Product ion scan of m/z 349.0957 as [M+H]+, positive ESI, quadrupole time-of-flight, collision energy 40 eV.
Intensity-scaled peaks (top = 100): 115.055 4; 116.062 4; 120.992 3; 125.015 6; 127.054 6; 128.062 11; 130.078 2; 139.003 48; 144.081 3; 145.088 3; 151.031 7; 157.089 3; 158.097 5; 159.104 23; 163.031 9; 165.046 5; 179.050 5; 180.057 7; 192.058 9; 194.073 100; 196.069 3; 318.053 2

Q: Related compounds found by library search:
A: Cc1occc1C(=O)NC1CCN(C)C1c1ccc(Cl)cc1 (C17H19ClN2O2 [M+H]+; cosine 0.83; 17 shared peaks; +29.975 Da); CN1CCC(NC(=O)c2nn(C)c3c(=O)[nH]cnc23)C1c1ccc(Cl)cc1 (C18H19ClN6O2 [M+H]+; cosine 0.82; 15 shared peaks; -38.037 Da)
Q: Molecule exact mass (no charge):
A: 348.0877
Q: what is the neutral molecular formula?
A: C17H17ClN2O4
Q: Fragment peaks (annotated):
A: 194.073 C11H13ClN+; 159.104 C11H13N+; 139.003 C6H3O4+
Q: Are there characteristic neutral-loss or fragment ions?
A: 125.015 = chlorobenzyl
Q: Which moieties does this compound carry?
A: carboxylic acid, amide, tertiary amine, benzene ring, pyrrolidine, furan, aryl chloride
Q: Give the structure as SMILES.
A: CN1CCC(NC(=O)c2cc(C(=O)O)co2)C1c1ccc(Cl)cc1
